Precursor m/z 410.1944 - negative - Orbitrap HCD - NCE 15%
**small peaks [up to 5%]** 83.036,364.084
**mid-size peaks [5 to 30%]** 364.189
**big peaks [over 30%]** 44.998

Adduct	[M+HCOO]-
Formula	C19H23N7O
Neutral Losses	CH2O2 (formic acid from the adduct) to 364.189
Smiles	Cc1[nH]ncc1C1CCN(C(=O)Nc2cccc(-c3ncn(C)n3)c2)CC1
